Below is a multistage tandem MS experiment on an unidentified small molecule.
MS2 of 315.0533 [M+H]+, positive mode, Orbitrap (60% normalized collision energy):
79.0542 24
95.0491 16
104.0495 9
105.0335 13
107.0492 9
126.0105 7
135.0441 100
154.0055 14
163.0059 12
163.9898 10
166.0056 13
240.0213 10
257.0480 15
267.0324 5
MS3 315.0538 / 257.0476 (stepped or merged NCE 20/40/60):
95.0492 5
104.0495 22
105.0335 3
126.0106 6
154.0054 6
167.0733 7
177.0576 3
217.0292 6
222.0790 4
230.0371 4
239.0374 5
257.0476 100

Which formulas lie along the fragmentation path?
C16H12ClN2O3+, minus C2H2O2 gives C14H10ClN2O+
- What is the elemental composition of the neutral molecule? C16H11ClN2O3
- Structure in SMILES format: O=c1[nH]c(Cc2cccc3c2OCO3)nc2cc(Cl)ccc12
